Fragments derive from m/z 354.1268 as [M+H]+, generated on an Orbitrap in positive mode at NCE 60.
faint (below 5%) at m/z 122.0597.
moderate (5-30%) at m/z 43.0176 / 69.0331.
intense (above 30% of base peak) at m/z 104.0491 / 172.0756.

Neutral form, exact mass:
353.1198
Best-matching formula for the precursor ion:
C19H20N3O2S+
What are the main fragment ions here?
172.0756 C11H10NO+
Identify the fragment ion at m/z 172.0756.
C11H10NO+
Precursor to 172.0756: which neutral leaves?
C8H10N2OS
Neutral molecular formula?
C19H19N3O2S
Anyone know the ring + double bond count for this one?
12
Substructures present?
thioether; benzene ring; pyrimidine
Structural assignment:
Cc1oc(-c2ccccc2)nc1CSc1nc(=O)c2c([nH]1)CCCC2
